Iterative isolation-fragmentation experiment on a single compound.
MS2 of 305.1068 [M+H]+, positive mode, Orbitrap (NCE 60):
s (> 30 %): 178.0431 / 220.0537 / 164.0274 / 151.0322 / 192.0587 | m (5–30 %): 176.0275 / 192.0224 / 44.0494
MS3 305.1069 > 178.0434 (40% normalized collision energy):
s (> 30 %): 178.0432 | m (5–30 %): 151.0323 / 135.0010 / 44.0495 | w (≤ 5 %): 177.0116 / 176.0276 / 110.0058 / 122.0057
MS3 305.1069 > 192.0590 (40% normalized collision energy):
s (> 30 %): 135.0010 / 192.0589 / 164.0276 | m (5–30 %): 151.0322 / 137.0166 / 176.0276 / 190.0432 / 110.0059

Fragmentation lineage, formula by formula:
C14H17N4O2S+ -(C6H9NO2)-> C8H8N3S+
C14H17N4O2S+ -(C5H7NO2)-> C9H10N3S+
Formula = C14H16N4O2S
Smiles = O=C(NC1CC1)C1CN(c2ncnc3sccc23)CCO1
